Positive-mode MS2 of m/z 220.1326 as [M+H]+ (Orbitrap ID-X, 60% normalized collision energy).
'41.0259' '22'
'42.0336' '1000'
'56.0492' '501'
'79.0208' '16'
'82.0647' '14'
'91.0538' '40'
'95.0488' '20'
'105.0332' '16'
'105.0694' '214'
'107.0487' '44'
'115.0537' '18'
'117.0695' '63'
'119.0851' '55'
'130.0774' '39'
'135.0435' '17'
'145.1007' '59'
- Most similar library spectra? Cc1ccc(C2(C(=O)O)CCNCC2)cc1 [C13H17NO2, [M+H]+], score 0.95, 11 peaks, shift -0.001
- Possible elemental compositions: C8H18ClN5 (+1.1 ppm), C13H17NO2 (-2.8 ppm), C6H14FN7O (+4.3 ppm)
- Composition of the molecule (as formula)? C13H17NO2
- Fragment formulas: 105.0694 C8H9+, 56.0492 C3H6N+, 42.0336 C2H4N+
- Substructures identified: carboxylic acid; secondary amine; benzene ring; piperidine
- Structure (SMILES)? Cc1cccc(C2(C(=O)O)CCNCC2)c1
- Name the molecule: 4-(3-methylphenyl)piperidine-4-carboxylic acid
